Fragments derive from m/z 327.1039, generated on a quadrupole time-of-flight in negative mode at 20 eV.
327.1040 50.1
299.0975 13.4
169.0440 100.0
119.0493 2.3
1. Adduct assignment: [M-H]-
2. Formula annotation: C15H16N6OS
3. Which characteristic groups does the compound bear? amide; benzene ring; thiazole
4. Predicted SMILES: C(C)Cc1ncc(C(=O)NCc2ccc(-c3nnn[nH]3)cc2)s1
5. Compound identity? 2-propyl-N-{[4-(1H-1,2,3,4-tetrazol-5-yl)phenyl]methyl}-1,3-thiazole-5-carboxamide
